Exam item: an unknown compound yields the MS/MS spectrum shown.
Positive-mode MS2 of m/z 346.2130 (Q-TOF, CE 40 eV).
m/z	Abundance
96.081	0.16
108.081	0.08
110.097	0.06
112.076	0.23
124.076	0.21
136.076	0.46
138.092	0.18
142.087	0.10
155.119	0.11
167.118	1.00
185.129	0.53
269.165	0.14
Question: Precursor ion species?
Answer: [M+H]+
Question: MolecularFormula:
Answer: C19H27N3O3
Question: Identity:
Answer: 2-{3-hydroxy-1-[2-oxo-2-(1,2,3,4-tetrahydroquinolin-1-yl)ethyl]piperidin-3-yl}-N-methylacetamide
Question: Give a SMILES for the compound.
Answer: C1CN(CC(=O)N2CCCc3ccccc32)CC(O)(CC(=O)NC)C1
